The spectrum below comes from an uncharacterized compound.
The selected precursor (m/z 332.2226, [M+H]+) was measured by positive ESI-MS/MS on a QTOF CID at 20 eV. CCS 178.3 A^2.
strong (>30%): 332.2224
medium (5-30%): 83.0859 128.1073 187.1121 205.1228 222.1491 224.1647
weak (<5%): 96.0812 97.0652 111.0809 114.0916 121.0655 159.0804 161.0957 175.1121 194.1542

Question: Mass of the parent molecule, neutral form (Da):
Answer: 331.2147
Question: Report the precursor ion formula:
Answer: C20H30NO3+
Question: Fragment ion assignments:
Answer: 224.1647 C13H22NO2+; 222.1491 C13H20NO2+; 205.1228 C13H17O2+; 187.1121 C13H15O+; 128.1073 C7H14NO+
Question: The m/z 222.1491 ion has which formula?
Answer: C13H20NO2+
Question: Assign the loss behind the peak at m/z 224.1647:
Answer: C7H8O
Question: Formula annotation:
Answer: C20H29NO3
Question: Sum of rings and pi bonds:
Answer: 7
Question: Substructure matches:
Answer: amide, methoxy, benzene ring
Question: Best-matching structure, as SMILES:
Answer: COc1ccccc1C1(CNC(=O)C2CCCCC2)CCOCC1
